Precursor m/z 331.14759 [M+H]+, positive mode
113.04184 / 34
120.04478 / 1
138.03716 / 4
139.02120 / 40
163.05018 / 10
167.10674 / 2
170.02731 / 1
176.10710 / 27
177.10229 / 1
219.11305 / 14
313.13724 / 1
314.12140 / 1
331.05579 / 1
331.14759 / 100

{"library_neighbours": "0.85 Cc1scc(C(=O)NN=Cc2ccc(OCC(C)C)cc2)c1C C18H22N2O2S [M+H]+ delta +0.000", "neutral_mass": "330.1402", "candidate_formulas": "C18H22N2O2S (+0.3 ppm), C13H25F3N2S2 (-2.5 ppm), C12H28Cl2N4S (-2.6 ppm); 28 CHNOPSFCl formulas within 5 ppm", "formula": "C18H22N2O2S", "fragments": "176.10710 C11H14NO+, 139.02120 C7H7OS+, 113.04184 C6H9S+", "groups": "amide, benzene ring, thiophene", "smiles": "CCCCOc1cccc(C=NNC(=O)c2csc(C)c2C)c1", "name": "N'-(3-butoxybenzylidene)-4,5-dimethyl-3-thiophenecarbohydrazide", "instrument": "Orbitrap ID-X", "collision_energy": "NCE 20%"}
